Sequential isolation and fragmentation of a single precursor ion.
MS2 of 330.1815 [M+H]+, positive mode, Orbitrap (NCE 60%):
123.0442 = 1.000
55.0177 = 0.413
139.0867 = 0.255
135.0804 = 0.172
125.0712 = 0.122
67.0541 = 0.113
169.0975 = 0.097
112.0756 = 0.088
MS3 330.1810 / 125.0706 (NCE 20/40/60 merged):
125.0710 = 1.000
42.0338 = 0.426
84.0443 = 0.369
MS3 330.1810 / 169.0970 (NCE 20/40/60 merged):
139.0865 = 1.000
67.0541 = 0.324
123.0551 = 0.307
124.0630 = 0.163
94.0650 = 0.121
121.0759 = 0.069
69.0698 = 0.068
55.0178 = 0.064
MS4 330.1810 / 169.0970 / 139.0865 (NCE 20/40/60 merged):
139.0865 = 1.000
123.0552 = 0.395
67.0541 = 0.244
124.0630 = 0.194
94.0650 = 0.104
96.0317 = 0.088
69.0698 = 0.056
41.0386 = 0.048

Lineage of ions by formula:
C18H24N3O3+, minus C12H15NO2 gives C6H9N2O+
- Formula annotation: C18H23N3O3
- Proposed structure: COc1cccc(CCNC(=O)Cn2cnc(C(C)C)cc2=O)c1
